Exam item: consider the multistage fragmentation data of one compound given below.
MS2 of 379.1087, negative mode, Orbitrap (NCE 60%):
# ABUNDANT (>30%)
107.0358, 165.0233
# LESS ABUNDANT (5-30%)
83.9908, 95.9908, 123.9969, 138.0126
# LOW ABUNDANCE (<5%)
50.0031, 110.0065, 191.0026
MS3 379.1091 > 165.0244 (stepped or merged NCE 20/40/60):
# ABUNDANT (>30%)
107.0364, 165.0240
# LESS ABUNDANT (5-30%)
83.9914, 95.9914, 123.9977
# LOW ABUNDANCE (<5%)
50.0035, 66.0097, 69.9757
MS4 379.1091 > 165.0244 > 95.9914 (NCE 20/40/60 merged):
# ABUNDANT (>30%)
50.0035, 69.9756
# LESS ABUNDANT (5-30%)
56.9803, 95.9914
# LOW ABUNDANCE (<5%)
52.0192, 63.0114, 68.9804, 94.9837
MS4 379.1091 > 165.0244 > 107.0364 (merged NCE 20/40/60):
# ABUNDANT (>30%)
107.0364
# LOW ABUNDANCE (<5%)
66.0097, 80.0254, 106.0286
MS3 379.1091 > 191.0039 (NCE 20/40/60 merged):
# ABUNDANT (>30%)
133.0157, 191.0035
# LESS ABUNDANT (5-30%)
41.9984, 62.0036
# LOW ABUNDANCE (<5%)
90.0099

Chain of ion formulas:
C17H15N8OS- -(C11H10N4O)-> C6H5N4S- -(C2H2S)-> C4H3N4-
C17H15N8OS- -(C10H12N4)-> C7H3N4OS-
adduct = [M-H]-
formula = C17H16N8OS
smiles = O=C(NCc1ccccc1Cn1cncn1)Nc1cn[nH]c1-c1nccs1
